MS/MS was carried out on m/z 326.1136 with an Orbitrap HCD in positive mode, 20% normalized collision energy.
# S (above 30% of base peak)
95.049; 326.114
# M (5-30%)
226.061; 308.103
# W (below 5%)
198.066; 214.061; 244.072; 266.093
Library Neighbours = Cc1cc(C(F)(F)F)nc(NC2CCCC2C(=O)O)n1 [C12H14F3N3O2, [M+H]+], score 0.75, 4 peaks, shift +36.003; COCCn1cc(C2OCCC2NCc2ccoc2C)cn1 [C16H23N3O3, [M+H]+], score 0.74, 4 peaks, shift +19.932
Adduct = [M+H]+
Candidate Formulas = C17H15N3O4 (+0.2 ppm), C10H20F4NO4P (-0.9 ppm), C13H19F3NO3P (+2.6 ppm), C12H16ClN7O2 (+2.8 ppm), C11H16N7O3P (+3.4 ppm); 31 CHNOPSFCl formulas within 5 ppm
Formula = C17H15N3O4
Precursor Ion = C17H16N3O4+
Fragments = 308.103 C17H14N3O3+, 266.093 C15H12N3O2+, 244.072 C12H10N3O3+, 226.061 C12H8N3O2+, 95.049 C6H7O+
Groups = carboxylic acid; amide; benzene ring; furan; pyrazole
Smiles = Cc1ccc(CC(=O)Nc2cccc(-n3ccc(C(=O)O)n3)c2)o1
